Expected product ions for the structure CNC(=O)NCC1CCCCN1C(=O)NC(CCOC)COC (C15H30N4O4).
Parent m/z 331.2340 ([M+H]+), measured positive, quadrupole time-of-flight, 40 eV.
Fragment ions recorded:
# tall [30-100%]
98.0966; 115.1233; 141.1027
# medium [5-30%]
81.0698; 124.0761; 167.0825; 172.1447; 268.1660
